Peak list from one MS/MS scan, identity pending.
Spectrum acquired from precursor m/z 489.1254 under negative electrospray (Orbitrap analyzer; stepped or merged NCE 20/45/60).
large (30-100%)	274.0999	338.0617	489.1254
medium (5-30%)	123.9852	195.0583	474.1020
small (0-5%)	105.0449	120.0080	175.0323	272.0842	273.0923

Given [M-H]-, one obtains M = 489.1254 + 1.0073 = 490.1327 Da.
Of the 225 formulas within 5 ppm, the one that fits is C22H26N4O5S2 (-3.6 ppm, RDBE 12).
Can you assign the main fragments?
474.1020 C21H22N4O5S2-, loss of a methyl radical (CH3)
195.0583 C9H11N2OS-, loss of C13H14N2O4S
123.9852 C5H2NOS-, loss of C17H23N3O4S
Match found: C22H26N4O5S2 / COc1ccc(NS(=O)(=O)c2cc(-c3nc(C)c(C(=O)N4CCCC4)s3)n(C)c2)c(OC)c1
Superclass/class: Benzenoids > Benzene and substituted derivatives > Sulfanilides
